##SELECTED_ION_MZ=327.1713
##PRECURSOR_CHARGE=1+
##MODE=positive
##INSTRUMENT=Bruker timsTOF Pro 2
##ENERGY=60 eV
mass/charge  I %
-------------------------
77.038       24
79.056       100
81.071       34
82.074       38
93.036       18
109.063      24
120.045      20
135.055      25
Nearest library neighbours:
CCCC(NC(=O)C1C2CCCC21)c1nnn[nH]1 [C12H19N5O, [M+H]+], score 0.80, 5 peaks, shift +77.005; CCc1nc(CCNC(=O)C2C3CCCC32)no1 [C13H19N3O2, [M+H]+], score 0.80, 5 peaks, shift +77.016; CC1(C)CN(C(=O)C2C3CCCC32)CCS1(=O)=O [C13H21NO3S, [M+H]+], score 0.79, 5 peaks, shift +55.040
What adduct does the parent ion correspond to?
[M+H-CH3OH]+
Candidate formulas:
C10H27FN8O3S (-2.4 ppm), C20H26N2O4 (+2.7 ppm), C18H28F2N2OS (+3.3 ppm), C15H24F2N6O2 (-7.4 ppm); 54 CHNOPSFCl formulas within 10 ppm
Formula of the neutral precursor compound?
C20H26N2O4
Any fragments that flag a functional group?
77.038 = phenyl
Give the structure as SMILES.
COC1(c2nc(-c3ccc(OC4CCOCC4)cc3)no2)CCCCC1
Identity:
5-(1-methoxycyclohexyl)-3-[4-(oxan-4-yloxy)phenyl]-1,2,4-oxadiazole
